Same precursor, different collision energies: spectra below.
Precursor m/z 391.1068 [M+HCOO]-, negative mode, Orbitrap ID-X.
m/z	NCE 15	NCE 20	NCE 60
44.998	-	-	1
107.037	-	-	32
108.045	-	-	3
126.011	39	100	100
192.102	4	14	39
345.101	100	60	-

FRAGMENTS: 345.101 C18H18ClN2O3-
FORMULA: C18H19ClN2O3
SMILES: O=C(Nc1ccc(Cl)cc1)Nc1cccc(OCC2CCCO2)c1
